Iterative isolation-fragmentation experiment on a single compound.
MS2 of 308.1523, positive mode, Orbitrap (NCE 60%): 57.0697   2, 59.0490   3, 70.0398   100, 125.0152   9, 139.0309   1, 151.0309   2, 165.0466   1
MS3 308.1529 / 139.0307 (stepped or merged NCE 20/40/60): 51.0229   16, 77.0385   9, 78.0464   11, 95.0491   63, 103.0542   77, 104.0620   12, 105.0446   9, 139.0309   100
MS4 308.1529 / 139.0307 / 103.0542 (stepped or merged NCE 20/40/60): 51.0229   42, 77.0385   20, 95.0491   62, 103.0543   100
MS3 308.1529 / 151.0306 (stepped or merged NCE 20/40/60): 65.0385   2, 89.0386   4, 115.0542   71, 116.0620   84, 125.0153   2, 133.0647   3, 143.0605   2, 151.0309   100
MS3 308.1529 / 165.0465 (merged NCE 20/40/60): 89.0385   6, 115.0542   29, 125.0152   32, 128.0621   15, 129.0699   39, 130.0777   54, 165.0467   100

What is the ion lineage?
C16H23ClN3O+, minus C8H15N3O gives C8H8Cl+, minus ClH gives C8H7+
C16H23ClN3O+, minus C7H15N3O gives C9H8Cl+
C16H23ClN3O+, minus C6H13N3O gives C10H10Cl+
Q: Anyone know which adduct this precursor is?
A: [M+H]+
Q: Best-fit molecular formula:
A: C16H22ClN3O
Q: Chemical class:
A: Benzenoids > Benzene and substituted derivatives > Phenylbutylamines
Q: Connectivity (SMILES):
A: CC(C)(C)C(O)(CCc1ccc(Cl)cc1)Cn1cncn1
Q: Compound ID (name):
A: Tebuconazole
